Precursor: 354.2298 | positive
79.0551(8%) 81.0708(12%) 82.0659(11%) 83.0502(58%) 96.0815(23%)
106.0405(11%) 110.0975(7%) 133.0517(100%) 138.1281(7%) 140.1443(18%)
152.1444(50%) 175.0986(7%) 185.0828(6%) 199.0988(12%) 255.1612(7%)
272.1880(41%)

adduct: [M+H]+
formula: C20H27N5O
fragments: 272.1880 C15H22N5+, 152.1444 C10H18N+, 133.0517 C6H5N4+, 96.0815 C6H10N+, 83.0502 C5H7O+
rdbe: 10
smiles: CC(C)C1N(c2cnc(C#N)cn2)CC12CCN(C(=O)C1CC1C)CC2
instrument: Bruker timsTOF Pro 2
collision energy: 40 eV
ccs: 199.5
